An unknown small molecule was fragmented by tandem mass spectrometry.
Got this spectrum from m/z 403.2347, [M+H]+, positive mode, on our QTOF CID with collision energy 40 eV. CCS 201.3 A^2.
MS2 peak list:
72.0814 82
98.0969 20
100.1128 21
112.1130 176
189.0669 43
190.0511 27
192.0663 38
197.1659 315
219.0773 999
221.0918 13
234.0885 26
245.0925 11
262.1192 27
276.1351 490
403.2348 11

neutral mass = 402.2267
fragments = 276.1351 C14H18N3O3+, 219.0773 C11H11N2O3+, 197.1659 C11H21N2O+, 112.1130 C7H14N+, 72.0814 C4H10N+
formula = C21H30N4O4
rdbe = 9
smiles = CCN(CC(=O)N1CCCCCC1)Cc1nc2cc(OC)c(OC)cc2c(=O)[nH]1
